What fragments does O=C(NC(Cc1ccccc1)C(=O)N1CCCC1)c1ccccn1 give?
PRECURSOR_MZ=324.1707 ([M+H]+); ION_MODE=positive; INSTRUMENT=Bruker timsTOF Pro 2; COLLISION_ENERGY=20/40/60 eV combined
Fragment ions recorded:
- 72.0811 (0.41) <C4H10N+>
- 78.0340 (0.64) <C5H4N+>
- 103.0547 (0.12) <C8H7+>
- 106.0290 (0.22) <C6H4NO+>
- 180.0809 (0.02)
- 207.0920 (0.34) <C14H11N2+>
- 225.1029 (1.00) <C14H13N2O+>
- 253.0974 (0.15) <C15H13N2O2+>
- 324.1705 (0.02) <C19H22N3O2+>
